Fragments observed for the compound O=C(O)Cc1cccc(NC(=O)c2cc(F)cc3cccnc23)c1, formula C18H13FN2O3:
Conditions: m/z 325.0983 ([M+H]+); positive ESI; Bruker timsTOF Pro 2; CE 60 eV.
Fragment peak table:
75.023	22	C6H3+
77.039	52	C6H5+
79.055	30	C6H7+
89.039	27	C7H5+
99.023	57	C8H3+
100.019	32
119.030	84
126.034	384
146.041	999	C9H5FN+
154.041	90
174.036	188	C10H5FNO+
Ion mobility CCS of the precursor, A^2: 176.9
